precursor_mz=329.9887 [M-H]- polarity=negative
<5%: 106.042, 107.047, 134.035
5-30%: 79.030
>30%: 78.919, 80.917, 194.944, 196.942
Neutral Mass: 330.9956
Formula: C14H10BrN3O2
Fragments: 194.944 C8H4BrO-; 79.030 C4H3N2-; 78.919 Br-
Groups: amide; benzene ring; furan; pyrimidine; aryl bromide
Smiles: O=C(NCc1cncnc1)c1cc2cc(Br)ccc2o1
Instrument: Bruker timsTOF Pro 2
Collision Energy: 40 eV
Ccs: 170.3
